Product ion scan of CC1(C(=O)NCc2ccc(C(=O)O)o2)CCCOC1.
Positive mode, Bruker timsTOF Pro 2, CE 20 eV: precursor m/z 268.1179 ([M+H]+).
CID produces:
peak;m/z;RelativeIntensity;ion
1;99.0805;100;C6H11O+
2;109.0289;4;C6H5O2+
3;125.0236;60;C6H5O3+
4;127.0756;7;C7H11O2+
5;250.1079;10;C13H16NO4+
6;268.1190;20;C13H18NO5+
CCS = 157.6
